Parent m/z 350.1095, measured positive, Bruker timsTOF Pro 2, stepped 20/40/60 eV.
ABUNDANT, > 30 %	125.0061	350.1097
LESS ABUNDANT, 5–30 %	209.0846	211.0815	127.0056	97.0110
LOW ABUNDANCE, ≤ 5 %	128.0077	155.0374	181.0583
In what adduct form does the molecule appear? [M+H]+
Top-ranked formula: C17H20ClN3OS
Output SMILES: Cc1ccc(C(=O)NC2CCN(Cc3ccncc3Cl)CC2)s1
